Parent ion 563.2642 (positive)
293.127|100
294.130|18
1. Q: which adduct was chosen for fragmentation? [2M+Na]+
2. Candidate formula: C16H18N2O2
3. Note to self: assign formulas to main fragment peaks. 293.127 C16H18N2NaO2+
4. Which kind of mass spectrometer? Bruker timsTOF Pro 2
5. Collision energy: 40 eV
6. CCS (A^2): 254.0
